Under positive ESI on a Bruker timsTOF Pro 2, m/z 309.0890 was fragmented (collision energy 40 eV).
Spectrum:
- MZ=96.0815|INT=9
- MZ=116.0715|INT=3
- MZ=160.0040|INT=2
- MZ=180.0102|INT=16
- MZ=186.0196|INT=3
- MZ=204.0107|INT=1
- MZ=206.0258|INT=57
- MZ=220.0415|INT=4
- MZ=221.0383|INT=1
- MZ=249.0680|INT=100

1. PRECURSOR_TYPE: [M+H]+
2. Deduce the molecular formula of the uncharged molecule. C12H15F3N2O2S
3. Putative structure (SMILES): C(F)(F)(F)c1csc(C2CCCN(CCC(=O)O)C2)n1
